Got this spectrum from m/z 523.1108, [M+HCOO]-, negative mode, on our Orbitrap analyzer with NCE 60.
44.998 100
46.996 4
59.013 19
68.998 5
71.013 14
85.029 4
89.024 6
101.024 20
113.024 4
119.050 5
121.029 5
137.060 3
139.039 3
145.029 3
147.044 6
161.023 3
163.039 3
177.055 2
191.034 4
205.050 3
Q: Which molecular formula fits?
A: C19H26O12S
Q: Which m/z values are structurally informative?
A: 113.024 = hexuronic-acid or hexose ring fragment; 59.013 = acetate or sugar cross-ring ion
Q: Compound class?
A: Lipids and lipid-like molecules / Prenol lipids
Q: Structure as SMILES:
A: COC(=O)C1=COC(OC2OC(CO)C(O)C(O)C2O)C2C(COC(=O)SC)=CC(O)C12
Q: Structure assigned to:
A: Paederosidic acid methyl ester
Q: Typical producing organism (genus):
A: Paederia
